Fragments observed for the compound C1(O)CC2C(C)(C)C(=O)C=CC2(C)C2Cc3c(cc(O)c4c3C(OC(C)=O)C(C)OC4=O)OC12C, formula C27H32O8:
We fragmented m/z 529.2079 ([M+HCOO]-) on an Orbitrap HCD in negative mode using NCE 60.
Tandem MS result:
59.0134/11
135.0447/13
159.0447/38
190.0265/21
191.0343/25
203.0341/93
204.0418/39
215.0342/24
216.0418/14
337.1066/18
379.1913/9
408.1562/10
423.1791/100
